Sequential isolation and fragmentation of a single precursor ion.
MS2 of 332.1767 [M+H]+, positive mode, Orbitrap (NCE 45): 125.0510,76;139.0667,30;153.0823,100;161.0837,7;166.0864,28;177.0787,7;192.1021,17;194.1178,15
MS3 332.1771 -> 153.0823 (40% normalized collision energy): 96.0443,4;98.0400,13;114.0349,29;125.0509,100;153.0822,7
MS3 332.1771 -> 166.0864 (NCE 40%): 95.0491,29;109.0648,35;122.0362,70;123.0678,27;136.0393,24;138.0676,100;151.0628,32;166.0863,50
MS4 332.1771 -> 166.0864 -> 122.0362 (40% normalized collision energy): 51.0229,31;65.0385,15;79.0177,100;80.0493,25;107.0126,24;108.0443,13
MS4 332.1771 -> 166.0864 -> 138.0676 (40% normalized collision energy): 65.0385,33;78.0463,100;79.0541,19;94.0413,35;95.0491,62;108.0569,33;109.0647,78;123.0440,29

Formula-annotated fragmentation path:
C18H23FN3O2+ -(C10H13NO2)-> C8H10FN2+
C18H23FN3O2+ -(C9H11FN2)-> C9H12NO2+ -(C2H6N)-> C7H6O2+
C18H23FN3O2+ -(C9H11FN2)-> C9H12NO2+ -(CH2N)-> C8H10O2+
Elemental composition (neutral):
C18H22FN3O2
Elucidated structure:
COc1cc(OC)cc(N2CCCN(c3cccc(F)n3)CC2)c1
